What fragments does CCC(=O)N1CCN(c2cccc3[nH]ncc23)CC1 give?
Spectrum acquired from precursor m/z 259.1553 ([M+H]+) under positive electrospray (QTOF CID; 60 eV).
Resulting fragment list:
# ++, 5-30%
89.0397,92.0505 [C6H6N+],104.0505,105.0456 [C6H5N2+],133.0641,143.0611 [C9H7N2+]
# +++, >30%
106.0664 [C7H8N+],116.0503,118.0540 [C7H6N2+],131.0625 [C8H7N2+],132.0664,133.0769,158.0715 [C9H8N3+],160.0880 [C9H10N3+]
